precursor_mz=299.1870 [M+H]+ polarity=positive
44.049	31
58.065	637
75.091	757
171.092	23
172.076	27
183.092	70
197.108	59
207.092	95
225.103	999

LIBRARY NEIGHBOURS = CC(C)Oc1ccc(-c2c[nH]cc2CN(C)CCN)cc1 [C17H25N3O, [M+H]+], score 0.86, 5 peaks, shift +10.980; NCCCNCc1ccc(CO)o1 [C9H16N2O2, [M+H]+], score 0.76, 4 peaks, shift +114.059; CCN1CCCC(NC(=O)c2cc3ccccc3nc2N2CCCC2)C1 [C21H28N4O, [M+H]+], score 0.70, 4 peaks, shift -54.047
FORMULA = C17H22N4O
SMILES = C=CC(=O)Nc1cccc(-c2c[nH]cc2CN(C)CCN)c1
INSTRUMENT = Orbitrap ID-X
COLLISION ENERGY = NCE 30
